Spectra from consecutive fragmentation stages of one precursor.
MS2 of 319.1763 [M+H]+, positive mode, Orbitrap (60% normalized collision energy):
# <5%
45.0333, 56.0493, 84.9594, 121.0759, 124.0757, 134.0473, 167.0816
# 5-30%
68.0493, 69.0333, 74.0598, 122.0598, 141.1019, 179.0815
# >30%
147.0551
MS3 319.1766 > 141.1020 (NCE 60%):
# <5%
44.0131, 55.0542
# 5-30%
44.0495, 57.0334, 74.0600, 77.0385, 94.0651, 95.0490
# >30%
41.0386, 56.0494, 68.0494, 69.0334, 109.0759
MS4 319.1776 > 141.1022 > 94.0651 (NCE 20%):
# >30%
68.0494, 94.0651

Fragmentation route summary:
C16H23N4O3+ -(C9H10N2O2)-> C7H13N2O+ -(CH5NO)-> C6H8N+
Give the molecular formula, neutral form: C16H22N4O3
Predicted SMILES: COCCc1ccnc(NC(=O)N2CC(NC(=O)C3CC3)C2)c1
